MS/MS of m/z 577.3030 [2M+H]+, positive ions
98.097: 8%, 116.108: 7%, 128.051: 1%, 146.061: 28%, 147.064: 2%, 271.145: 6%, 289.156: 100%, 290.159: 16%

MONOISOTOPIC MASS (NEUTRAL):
288.1474
Formula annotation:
C16H20N2O3
Write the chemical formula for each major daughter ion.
289.156 C16H21N2O3+; 271.145 C16H19N2O2+; 146.061 C9H8NO+; 116.108 C6H14NO+; 98.097 C6H12N+
Give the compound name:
4-(4-hydroxy-3-methylpiperidine-1-carbonyl)-1,2,3,4-tetrahydroquinolin-2-one
Canonical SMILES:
CC1CN(C(=O)C2CC(=O)Nc3ccccc32)CCC1O
Instrument:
Bruker timsTOF Pro 2
Collision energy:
stepped 20/40/60 eV
Collision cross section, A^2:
230.4
